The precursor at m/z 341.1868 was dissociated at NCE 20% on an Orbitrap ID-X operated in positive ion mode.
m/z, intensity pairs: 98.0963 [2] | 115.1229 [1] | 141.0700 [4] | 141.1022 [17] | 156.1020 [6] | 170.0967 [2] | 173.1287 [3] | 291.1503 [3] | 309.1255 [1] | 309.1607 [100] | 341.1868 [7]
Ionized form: [M+H]+. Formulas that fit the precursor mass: C13H24N8OS (+0.4 ppm), C20H24N2O3 (+2.4 ppm), C19H29ClO3 (-2.9 ppm), C18H26F2N2S (+3.1 ppm), C17H28ClF3O (+4.2 ppm); 23 CHNOPSFCl formulas within 5 ppm. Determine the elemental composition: C20H24N2O3. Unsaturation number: 10. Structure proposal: COC(=O)N1CCC(CNC(=O)Cc2cccc3ccccc23)CC1.
